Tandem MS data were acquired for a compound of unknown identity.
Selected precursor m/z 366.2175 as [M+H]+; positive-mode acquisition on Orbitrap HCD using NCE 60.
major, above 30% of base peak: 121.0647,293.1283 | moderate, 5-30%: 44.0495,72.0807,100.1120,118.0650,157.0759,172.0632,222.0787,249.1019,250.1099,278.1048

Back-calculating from [M+H]+, 366.2175 - 1.0073 yields a neutral mass of 365.2102 Da.
Even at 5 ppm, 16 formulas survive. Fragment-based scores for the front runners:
C22H27N3O2 -0.3 ppm, 100%
C13H29FN7O2P -0.6 ppm, 74%
C12H25F2N9O2 +0.8 ppm, 74%
C19H28FN3O3 -3.4 ppm, 67%
C15H24FN9O +3.9 ppm, 78%
Fragment-based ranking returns C22H27N3O2; error = -0.3 ppm, RDBE = 11.
Formulas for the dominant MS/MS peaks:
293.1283 C18H17N2O2+, loss of diethylamine (C4H11N)
278.1048 C17H14N2O2+, loss of C5H14N
157.0759 C10H9N2+, loss of C12H19NO2
121.0647 C8H9O+, loss of C14H19N3O; methoxybenzyl
100.1120 C6H14N+, loss of C16H14N2O2
Predicted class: Organoheterocyclic compounds > Diazanaphthalenes > Benzodiazines
Here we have Caroverine, C22H27N3O2, whose SMILES is CCN(CC)CCn1c(=O)c(Cc2ccc(OC)cc2)nc2ccccc21.
Isomeric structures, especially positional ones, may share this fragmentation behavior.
